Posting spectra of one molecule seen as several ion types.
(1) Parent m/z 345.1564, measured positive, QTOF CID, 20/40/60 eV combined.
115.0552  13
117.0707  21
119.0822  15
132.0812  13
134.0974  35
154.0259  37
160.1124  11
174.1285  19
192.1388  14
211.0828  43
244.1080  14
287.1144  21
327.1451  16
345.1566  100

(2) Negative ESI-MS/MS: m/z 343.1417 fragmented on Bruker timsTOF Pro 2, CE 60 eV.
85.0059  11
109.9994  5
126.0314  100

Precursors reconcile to 344.1491 from 345.1564 as [M+H]+; 344.1490 from 343.1417 as [M-H]-.
{"formula": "C17H20N4O4", "fragments": "from the [M-H]- precursor, 126.0314 C4H4N3O2-, 109.9994 C3N3O2-", "name": "5-methyl-4-(5-methyl-4-nitro-1H-pyrazole-3-carbonyl)-2-(2-methylphenyl)morpholine", "smiles": "c1(C)[nH]nc(C(=O)N2CC(c3ccccc3C)OCC2C)c1[N+](=O)[O-]"}
